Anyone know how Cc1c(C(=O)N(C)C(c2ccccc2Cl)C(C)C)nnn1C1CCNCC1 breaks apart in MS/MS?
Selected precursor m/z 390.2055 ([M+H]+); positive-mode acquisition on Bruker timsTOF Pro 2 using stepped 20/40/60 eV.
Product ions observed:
over 30%: 125.016; 224.151; 84.082; 390.207; 153.139 | 5 to 30%: 82.066; 136.076; 167.063; 279.126; 165.103; 277.111; 167.118; 108.081; 98.097; 167.142; 362.201; 248.084 | up to 5%: 141.077; 139.032; 137.108
Collision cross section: 197.9
